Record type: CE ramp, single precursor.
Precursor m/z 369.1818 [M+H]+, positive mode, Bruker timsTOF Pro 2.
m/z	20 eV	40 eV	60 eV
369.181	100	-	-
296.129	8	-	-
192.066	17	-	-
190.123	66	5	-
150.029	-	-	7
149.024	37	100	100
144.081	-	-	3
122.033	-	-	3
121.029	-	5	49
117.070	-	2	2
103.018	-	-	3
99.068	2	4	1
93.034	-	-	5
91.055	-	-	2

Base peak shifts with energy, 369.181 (C21H25N2O4+) first, then 149.024 (C8H5O3+) at the top of the ramp.
Q: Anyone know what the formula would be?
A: C21H24N2O4
Q: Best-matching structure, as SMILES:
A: CN(CC1OCCN(C)C1c1ccccc1)C(=O)c1ccc(C(=O)O)cc1
